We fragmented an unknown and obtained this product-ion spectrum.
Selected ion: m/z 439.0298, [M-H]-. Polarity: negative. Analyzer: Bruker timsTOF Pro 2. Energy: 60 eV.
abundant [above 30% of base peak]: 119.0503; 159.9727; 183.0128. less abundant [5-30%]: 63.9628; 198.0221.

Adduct [M-H]- -> M = 439.0298 + 1.0073 = 440.0371 Da
Within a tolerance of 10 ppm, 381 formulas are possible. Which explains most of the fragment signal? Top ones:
C11H18F2N2O10S2 0.0 ppm, 100%
C13H16N2O13S -0.5 ppm, 100%
C16H21ClO8S2 +1.0 ppm, 100%
C19H18Cl2N2O4S +1.5 ppm, 100%
Tie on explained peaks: C19H18Cl2N2O4S vs C13H16N2O13S. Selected C19H18Cl2N2O4S at +1.5 ppm, RDBE 11.
Subformula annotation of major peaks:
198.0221 C8H8NO3S-, loss of C11H9Cl2NO
183.0128 C8H7O3S-, loss of C11H10Cl2N2O
159.9727 C6H4Cl2N-, loss of C13H13NO4S
119.0503 C8H7O-, loss of C11H10Cl2N2O3S
63.9628 O2S-, loss of C19H17Cl2N2O2
Bond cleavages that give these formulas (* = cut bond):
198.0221 *N(*)S(=O)(=O)c1ccc2c(c1)CCO2
183.0128 *S(=O)(=O)c1ccc2c(c1)CCO2
159.9727 *Nc1cc(Cl)ccc1Cl
119.0503 *c1ccc2c(c1)CCO2
The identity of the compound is C1CC(C(=O)Nc2cc(Cl)ccc2Cl)N(S(=O)(=O)c2ccc3c(c2)CCO3)C1, formula C19H18Cl2N2O4S.
